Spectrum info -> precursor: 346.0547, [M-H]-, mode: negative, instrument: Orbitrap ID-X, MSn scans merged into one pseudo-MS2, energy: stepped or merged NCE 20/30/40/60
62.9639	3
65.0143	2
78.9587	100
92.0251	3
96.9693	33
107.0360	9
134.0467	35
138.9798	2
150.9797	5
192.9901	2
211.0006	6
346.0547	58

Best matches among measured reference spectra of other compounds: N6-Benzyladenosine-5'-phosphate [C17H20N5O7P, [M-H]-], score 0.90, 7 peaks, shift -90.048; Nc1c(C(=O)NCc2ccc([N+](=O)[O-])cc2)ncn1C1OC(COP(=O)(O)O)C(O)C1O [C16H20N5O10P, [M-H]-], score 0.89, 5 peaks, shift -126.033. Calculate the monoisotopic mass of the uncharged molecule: 347.0631. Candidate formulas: C9H18FN3O6S2 (-0.4 ppm), C10H9ClF3N9 (-0.5 ppm), C11H15FN5O3PS (+0.7 ppm), C15H8F3N5O2 (-3.0 ppm), C10H14N5O7P (-3.2 ppm); 52 CHNOPSFCl formulas within 5 ppm. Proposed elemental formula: C10H14N5O7P. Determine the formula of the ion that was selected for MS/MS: C10H13N5O7P-. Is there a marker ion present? 134.0467 = deprotonated adenine; 96.9693 = dihydrogen phosphate; 78.9587 = metaphosphate. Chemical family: Purine ribonucleotides. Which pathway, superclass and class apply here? Carbohydrates; Nucleosides. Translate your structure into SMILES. Nc1ncnc2c1ncn2C1OC(COP(=O)(O)O)C(O)C1O. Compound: 5'-adenylic acid. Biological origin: Homo sapiens, Caenorhabditis elegans, Phaseolus vulgaris, Arabidopsis thaliana.
